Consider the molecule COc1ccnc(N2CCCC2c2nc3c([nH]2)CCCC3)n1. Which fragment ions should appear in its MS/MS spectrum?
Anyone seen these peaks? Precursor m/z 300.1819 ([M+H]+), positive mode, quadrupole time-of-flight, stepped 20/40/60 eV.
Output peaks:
m/z 175.1240(100%)[C11H15N2+] 300.1824(46%)[C16H22N5O+] 178.0983(35%)[C9H12N3O+] 147.0925(15%)[C9H11N2+] 160.1002(6%)[C10H12N2+] 132.0690(5%)[C8H8N2+] 109.0401(3%)[C5H5N2O+] 79.0546(2%) 123.0923(2%)[C7H11N2+] 96.0813(2%) 189.1396(2%)
